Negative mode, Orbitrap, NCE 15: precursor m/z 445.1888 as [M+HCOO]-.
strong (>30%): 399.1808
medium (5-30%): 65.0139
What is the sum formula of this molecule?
C24H24N4O2
Give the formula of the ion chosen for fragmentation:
C25H25N4O4-
Peak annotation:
399.1808 C24H23N4O2-, 65.0139 C3HN2-
Compound:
SHIN1
Structure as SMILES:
c12n[nH]c(C)c1C(c1cc(CO)cc(-c3ccccc3)c1)(C(C)C)C(C#N)=C(N)O2
